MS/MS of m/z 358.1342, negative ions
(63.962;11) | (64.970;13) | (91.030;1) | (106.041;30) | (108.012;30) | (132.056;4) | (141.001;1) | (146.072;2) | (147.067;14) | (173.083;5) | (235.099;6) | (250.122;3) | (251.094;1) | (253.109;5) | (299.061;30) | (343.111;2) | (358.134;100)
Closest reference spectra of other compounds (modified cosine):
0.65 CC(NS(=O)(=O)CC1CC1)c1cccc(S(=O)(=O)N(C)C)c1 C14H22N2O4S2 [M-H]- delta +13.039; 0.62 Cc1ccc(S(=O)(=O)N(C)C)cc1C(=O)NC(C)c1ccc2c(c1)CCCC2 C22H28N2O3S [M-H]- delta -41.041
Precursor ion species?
[M-H]-
Formula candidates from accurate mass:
C17H21N5O2S (-0.3 ppm), C15H23FN3O4P (+1.3 ppm), C10H24ClFN7O2P (+3.7 ppm), C14H19F6N3O (-4.9 ppm); 32 CHNOPSFCl formulas within 5 ppm
Which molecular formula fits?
C17H21N5O2S
For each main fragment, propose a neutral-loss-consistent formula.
299.061 C14H11N4O2S-; 147.067 C7H7N4-; 108.012 C2H6NO2S-; 64.970 HO2S-; 63.962 O2S-
Tentative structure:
CN(C)S(=O)(=O)c1cccc(C(C)Nc2nccn3nc(C)cc23)c1
Compound:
N,N-dimethyl-3-[1-({2-methylpyrazolo[1,5-a]pyrazin-4-yl}amino)ethyl]benzene-1-sulfonamide
Instrument:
Orbitrap ID-X
Collision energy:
NCE 20/45/60 merged
